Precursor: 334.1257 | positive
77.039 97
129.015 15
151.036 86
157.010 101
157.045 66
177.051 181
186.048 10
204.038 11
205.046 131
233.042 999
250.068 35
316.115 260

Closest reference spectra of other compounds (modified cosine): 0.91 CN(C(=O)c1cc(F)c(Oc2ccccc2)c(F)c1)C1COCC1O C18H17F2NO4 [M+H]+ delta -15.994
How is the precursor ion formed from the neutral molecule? [M+H]+
Neutral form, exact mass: 333.1176
Identify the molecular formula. C18H17F2NO3
What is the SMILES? O=C(NCC1(O)CCC1)c1cc(F)c(Oc2ccccc2)c(F)c1
Instrument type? Bruker timsTOF Pro 2
Collision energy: stepped 20/40/60 eV
CCS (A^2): 182.7
